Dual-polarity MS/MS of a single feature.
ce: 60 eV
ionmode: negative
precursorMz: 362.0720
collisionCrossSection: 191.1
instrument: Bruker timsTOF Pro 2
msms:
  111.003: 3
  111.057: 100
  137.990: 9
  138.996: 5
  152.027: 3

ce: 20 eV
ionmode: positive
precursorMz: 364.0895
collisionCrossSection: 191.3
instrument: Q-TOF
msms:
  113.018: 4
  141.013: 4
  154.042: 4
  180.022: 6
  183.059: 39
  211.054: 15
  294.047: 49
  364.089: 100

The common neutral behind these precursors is 363.0793 from 362.0720 as [M-H]-, 363.0822 from 364.0895 as [M+H]+.
1. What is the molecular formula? C17H18ClN3O2S
2. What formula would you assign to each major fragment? from the [M-H]- precursor, 152.027 C8H7ClN-, 138.996 C5H3N2OS-
3. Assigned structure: CC(C)C(=O)Nc1nc(CC(=O)N2CCc3ccc(Cl)cc32)cs1
